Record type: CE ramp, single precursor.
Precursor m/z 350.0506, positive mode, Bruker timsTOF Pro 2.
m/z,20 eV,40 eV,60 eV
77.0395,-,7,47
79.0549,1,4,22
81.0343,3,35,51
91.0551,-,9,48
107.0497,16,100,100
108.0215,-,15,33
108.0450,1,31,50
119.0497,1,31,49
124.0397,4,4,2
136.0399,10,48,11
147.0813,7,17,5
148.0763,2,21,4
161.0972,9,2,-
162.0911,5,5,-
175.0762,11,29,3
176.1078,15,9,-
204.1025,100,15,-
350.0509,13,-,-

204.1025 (C12H14NO2+) dominates at low energy and 107.0497 (C7H7O+) at high energy.
ADDUCT: [M+H]+
FRAGMENTS: 204.1025 C12H14NO2+, 176.1078 C11H14NO+, 175.0762 C11H11O2+, 148.0763 C9H10NO+, 136.0399 C7H6NO2+, 108.0450 C6H6NO+, 107.0497 C7H7O+, 81.0343 C5H5O+
FORMULA: C15H16BrN3O2
SMILES: O=C(c1ccc(Cn2cc(Br)cn2)o1)N1CCC12CCC2
NAME: 1-{5-[(4-bromo-1H-pyrazol-1-yl)methyl]furan-2-carbonyl}-1-azaspiro[3.3]heptane
